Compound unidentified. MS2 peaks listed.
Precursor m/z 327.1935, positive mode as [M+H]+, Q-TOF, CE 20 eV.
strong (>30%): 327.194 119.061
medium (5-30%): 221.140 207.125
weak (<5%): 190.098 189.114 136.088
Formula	C17H22N6O
Smiles	Cn1cc(CNCC2CCC(c3nc(C4CC4)n[nH]3)O2)cc1C#N
